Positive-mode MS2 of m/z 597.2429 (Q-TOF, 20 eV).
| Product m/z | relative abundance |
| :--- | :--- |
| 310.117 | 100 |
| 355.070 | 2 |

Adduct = [2M+Na]+
Neutral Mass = 287.1270
Formula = C15H17N3O3
Fragments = 310.117 C15H17N3NaO3+
